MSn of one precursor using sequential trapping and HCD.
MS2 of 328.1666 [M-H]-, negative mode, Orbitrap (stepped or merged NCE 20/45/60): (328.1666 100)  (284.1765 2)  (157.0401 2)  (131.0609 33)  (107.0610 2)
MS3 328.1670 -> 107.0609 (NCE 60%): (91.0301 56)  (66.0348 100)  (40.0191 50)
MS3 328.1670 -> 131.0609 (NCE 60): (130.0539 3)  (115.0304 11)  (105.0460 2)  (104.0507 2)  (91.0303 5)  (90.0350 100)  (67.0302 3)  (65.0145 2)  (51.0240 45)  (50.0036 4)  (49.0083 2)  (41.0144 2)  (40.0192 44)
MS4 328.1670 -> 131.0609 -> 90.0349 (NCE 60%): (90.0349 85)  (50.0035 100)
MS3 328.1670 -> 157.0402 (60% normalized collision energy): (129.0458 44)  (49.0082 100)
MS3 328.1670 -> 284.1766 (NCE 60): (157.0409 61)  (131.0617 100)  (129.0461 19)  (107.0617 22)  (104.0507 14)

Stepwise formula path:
C18H22N3O3- -(C10H15NO3)-> C8H7N2- -(C2H3N)-> C6H4N-
C18H22N3O3- -(C9H17NO2)-> C9H5N2O-
C18H22N3O3- -(CO2)-> C17H22N3O-
FORMULA	C18H23N3O3
SMILES	Cc1cccc2nc(C(=O)N3CCCC(C(C)(C)C(=O)O)C3)cn12
NAME	2-methyl-2-(1-{5-methylimidazo[1,2-a]pyridine-2-carbonyl}piperidin-3-yl)propanoic acid
